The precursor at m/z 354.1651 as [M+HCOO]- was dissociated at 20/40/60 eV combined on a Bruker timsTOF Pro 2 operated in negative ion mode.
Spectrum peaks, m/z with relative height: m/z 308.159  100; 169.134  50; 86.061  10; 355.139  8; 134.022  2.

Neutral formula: C13H22F3N3O2. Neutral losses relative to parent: CH2O2 (formic acid from the adduct) to 308.159. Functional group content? amide; urea; trifluoromethyl. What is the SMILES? CC(C)C(=O)N1CCCN(C(=O)NC(C)C(F)(F)F)CC1. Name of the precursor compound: 4-(2-methylpropanoyl)-N-(1,1,1-trifluoropropan-2-yl)-1,4-diazepane-1-carboxamide.
